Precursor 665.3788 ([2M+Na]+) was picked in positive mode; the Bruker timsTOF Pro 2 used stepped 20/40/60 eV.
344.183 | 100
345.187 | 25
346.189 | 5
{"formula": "C18H27NO4", "precursor_ion": "C36H54N2NaO8+", "fragments": "344.183 C18H27NNaO4+"}
